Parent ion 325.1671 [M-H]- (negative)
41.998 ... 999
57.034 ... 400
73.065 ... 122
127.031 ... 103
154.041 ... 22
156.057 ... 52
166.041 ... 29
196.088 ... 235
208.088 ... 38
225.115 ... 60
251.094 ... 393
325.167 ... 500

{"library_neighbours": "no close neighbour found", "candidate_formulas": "C15H23FN4O3 (-3.2 ppm), C13H22F4N4O (+4.3 ppm), C16H27N2O3P (-4.8 ppm); 16 CHNOPSFCl formulas within 5 ppm", "formula": "C15H23FN4O3", "fragments": "73.065 C4H9O-; 57.034 C3H5O-; 41.998 CNO-", "smiles": "Cc1nc(N(C)CC2CN(C(=O)OC(C)(C)C)C2)[nH]c(=O)c1F", "instrument": "Orbitrap ID-X", "collision_energy": "merged NCE 15/20/30/60"}
